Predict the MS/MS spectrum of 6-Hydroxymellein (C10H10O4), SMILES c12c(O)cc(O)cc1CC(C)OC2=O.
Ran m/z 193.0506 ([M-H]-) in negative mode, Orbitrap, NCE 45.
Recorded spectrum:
# Product m/z, RA, label
41.0029, 0.392, C2HO-
105.0706, 0.581, C8H9-
107.0135, 0.138, C6H3O2-
107.0499, 0.675, C7H7O-
130.0421, 0.100, C9H6O-
131.0499, 0.476, C9H7O-
147.0448, 0.116, C9H7O2-
149.0241, 0.220, C8H5O3-
149.0604, 1.000, C9H9O2-
160.0163, 0.118, C9H4O3-
175.0396, 0.244, C10H7O3-
193.0499, 0.753, C10H9O4-
